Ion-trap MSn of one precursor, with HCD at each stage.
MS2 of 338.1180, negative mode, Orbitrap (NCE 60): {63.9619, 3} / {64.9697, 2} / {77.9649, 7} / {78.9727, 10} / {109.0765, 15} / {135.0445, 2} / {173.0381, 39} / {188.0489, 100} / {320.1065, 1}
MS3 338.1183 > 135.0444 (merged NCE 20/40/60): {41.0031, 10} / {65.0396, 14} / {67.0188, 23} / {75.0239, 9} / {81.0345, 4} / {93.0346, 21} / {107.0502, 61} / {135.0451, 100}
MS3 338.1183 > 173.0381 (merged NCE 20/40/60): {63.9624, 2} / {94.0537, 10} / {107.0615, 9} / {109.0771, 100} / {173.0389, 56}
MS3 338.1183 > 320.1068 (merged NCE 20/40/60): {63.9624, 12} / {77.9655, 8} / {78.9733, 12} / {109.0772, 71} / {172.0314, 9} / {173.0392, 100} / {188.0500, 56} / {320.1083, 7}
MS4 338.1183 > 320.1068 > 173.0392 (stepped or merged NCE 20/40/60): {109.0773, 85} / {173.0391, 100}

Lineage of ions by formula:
C15H20N3O4S- -(C7H13N3O2S)-> C8H7O2-
C15H20N3O4S- -(C9H11NO2)-> C6H9N2O2S-
C15H20N3O4S- -(H2O)-> C15H18N3O3S- -(C9H9NO)-> C6H9N2O2S-
adduct	[M-H]-
formula	C15H21N3O4S
smiles	Cc1nn(C)c(C)c1S(=O)(=O)NCC1(O)CCCc2occc21
